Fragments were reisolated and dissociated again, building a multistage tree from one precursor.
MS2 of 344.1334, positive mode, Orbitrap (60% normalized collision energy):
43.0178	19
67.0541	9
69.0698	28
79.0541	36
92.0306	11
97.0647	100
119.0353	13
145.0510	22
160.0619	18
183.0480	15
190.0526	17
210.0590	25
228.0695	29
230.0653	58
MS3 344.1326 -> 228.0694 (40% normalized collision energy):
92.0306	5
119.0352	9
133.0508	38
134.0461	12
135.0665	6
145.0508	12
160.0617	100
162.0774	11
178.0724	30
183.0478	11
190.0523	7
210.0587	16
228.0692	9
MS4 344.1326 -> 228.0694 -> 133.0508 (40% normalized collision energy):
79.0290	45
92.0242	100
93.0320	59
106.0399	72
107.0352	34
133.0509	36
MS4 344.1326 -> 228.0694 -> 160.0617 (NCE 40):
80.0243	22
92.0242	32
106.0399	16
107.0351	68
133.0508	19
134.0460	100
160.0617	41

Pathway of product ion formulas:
C14H17F3N5O2+ -(C6H9FO)-> C8H8F2N5O+ -(CH2F2O)-> C7H6N5+
{"adduct": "[M+H]+", "formula": "C14H16F3N5O2", "smiles": "FC(F)(F)c1nc(N2CCOC3(CCCOC3)C2)c2[nH]cnc2n1"}
